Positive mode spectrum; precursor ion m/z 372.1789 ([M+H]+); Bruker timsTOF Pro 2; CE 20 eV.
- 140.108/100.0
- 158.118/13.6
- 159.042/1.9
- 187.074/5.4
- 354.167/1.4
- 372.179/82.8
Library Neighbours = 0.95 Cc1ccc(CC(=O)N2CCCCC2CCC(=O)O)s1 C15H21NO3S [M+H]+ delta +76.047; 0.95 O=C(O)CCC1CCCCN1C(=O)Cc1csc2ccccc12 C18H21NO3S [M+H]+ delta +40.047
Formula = C19H24F3NO3
Smiles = C(=O)(C(C)Cc1cccc(C(F)(F)F)c1)N1CCCC(CCC(=O)O)C1
